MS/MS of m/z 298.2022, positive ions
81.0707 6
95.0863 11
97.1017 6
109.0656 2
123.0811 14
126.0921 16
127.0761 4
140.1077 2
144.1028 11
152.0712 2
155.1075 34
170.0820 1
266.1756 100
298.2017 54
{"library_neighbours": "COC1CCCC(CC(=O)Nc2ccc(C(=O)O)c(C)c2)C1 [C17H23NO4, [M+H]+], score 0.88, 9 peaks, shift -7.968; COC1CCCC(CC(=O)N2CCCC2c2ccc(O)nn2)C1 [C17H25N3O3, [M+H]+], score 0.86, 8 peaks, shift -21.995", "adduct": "[M+H]+", "formula": "C16H27NO4", "smiles": "COC1CCCC(CC(=O)NC2CCC(C(=O)O)CC2)C1", "instrument": "Bruker timsTOF Pro 2", "collision_energy": "20 eV", "ccs": "175.5"}
